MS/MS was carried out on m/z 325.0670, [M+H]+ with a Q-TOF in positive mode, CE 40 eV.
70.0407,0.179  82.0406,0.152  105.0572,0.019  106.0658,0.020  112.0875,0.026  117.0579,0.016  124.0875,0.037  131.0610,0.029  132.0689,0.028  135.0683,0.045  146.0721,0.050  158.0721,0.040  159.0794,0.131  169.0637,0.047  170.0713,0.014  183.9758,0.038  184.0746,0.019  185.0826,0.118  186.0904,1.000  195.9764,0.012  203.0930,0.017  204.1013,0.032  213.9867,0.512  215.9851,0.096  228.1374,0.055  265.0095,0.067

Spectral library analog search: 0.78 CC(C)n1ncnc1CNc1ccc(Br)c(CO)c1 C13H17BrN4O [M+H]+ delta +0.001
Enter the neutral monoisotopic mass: 324.0586
Candidate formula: C13H17BrN4O
Molecular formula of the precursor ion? C13H18BrN4O+
Q: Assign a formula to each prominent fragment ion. 213.9867 C8H9BrNO+; 82.0406 C3H4N3+; 70.0407 C2H4N3+
What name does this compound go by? [4-bromo-3-({[1-(propan-2-yl)-1H-1,2,4-triazol-5-yl]methyl}amino)phenyl]methanol
Propose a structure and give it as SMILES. CC(C)n1ncnc1CNc1cc(CO)ccc1Br
